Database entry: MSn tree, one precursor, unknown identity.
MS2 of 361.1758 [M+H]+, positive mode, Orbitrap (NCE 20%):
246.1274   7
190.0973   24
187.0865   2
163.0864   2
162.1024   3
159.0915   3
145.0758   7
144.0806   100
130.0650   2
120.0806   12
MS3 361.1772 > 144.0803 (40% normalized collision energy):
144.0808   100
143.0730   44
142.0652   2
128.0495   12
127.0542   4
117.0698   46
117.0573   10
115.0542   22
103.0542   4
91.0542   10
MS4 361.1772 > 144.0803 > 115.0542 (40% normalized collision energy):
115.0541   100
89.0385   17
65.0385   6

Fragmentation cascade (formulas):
C20H21N6O+ -(C10H11N5O)-> C10H10N+ -(CH3N)-> C9H7+
Question: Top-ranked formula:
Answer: C20H20N6O
Question: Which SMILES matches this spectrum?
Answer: C(Cc1c[nH]c2ccccc12)NC(=O)C(Cn1cnnn1)c1ccccc1
